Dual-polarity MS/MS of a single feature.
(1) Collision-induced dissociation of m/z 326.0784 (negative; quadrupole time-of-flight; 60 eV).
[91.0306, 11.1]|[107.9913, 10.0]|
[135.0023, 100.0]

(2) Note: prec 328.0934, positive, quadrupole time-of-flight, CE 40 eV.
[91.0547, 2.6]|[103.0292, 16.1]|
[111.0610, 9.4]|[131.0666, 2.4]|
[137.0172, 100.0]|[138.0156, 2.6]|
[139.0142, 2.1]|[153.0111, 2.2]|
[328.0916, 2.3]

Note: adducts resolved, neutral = 327.0857 from 326.0784 as [M-H]-; 327.0861 from 328.0934 as [M+H]+.
Q: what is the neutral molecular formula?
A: C14H15F2N3O2S
Q: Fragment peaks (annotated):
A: from the [M+H]+ precursor, 137.0172 C6H5N2S+; 111.0610 C7H8F+
Q: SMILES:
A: O=C(NCC1(O)CCC(F)(F)CC1)c1nc2cccnc2s1
